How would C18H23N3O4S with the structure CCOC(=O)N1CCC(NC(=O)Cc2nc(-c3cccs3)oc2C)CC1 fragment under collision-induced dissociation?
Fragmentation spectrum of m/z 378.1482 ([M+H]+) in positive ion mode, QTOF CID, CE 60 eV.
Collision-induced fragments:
[206.0280,12.0]
[205.0437,4.6]
[178.0331,89.6]
[128.0713,7.5]
[110.9906,35.2]
[110.0063,100.0]
[84.0813,35.5]
[82.0652,2.6]
Collision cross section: 185.5
